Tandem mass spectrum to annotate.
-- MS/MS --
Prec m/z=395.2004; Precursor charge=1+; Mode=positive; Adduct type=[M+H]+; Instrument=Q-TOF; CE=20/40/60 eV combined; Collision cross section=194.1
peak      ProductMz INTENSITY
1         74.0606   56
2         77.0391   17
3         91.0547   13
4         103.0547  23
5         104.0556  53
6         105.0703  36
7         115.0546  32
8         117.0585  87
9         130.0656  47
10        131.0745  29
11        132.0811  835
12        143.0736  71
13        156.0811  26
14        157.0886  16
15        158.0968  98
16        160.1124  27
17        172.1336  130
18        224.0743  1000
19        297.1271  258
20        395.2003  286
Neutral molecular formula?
C20H30N2O4S
Annotated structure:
C1CC2(CCO1)CC(NC(C)c1cccc(N3CCCS3(=O)=O)c1)CCO2
Identify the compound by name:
2-{3-[1-({1,9-dioxaspiro[5.5]undecan-4-yl}amino)ethyl]phenyl}-1lambda6,2-thiazolidine-1,1-dione
